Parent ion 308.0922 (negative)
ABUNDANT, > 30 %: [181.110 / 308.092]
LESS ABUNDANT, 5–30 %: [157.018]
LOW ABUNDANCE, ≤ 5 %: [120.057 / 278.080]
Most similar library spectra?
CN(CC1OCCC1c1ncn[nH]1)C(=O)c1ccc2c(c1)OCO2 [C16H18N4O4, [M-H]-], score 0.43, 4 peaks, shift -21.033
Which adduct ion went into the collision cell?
[M-H]-
Neutral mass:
309.0993
What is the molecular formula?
C13H16ClN5O2
Fragment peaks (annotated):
181.110 C8H13N4O-, 157.018 C6H6ClN2O-
SMILES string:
CN(CC1OCCC1c1ncn[nH]1)C(=O)c1cc(Cl)c[nH]1
MS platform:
Bruker timsTOF Pro 2
Energy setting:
20 eV
CCS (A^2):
166.1
